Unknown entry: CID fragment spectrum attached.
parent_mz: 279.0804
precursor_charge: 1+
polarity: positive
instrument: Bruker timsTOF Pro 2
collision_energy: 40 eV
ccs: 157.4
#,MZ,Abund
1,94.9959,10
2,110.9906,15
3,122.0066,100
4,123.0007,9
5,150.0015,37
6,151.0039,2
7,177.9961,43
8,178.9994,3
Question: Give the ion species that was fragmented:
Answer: [M+H-CH3OH]+
Question: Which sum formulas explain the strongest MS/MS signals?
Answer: 177.9961 C8H4NO2S+, 150.0015 C7H4NOS+, 122.0066 C6H4NS+
Question: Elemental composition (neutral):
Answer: C14H18N2O4S
Question: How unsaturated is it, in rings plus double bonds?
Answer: 7
Question: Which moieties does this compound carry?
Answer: amide, methoxy, thiophene
Question: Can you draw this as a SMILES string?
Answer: c1(-c2cccs2)ocnc1C(=O)NC(CC)C(OC)OC
Question: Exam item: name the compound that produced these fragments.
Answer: N-(1,1-dimethoxybutan-2-yl)-5-(thiophen-2-yl)-1,3-oxazole-4-carboxamide
